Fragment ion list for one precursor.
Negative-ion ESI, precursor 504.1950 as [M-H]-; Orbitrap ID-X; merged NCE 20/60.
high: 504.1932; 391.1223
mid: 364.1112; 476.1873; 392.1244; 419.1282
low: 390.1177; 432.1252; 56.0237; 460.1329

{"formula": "C29H24FN7O", "smiles": "c12cncc(-c3cccc(F)c3)c1nc(-c1n[nH]c3ccc(-c4cncc(NC(=O)CC(C)C)c4)cc13)[nH]2", "name": "Adavivint"}
